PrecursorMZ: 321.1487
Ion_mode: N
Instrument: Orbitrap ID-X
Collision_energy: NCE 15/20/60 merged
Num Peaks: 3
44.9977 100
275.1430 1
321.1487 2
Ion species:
[M+HCOO]-
Give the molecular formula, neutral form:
C12H24N2O3S
Structural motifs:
amide, sulfonamide, piperidine
SMILES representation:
O=C(C)NC1CCN(S(=O)(=O)C(C)C)CC1CC
